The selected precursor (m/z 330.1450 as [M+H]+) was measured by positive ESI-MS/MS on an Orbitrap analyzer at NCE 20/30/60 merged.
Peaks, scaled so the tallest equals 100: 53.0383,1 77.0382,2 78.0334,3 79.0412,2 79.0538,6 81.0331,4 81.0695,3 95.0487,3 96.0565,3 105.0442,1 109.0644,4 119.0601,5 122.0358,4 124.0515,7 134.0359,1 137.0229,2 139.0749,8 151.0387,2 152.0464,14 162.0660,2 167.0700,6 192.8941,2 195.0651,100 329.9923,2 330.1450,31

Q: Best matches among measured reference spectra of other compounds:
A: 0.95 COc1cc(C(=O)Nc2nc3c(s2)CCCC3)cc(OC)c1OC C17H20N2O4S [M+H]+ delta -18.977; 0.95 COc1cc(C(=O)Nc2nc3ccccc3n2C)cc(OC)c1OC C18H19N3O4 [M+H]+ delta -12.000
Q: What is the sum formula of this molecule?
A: C17H19N3O4
Q: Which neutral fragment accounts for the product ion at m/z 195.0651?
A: C7H9N3
Q: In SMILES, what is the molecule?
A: COc1cc(C(=O)NN=C(C)c2cccnc2)cc(OC)c1OC
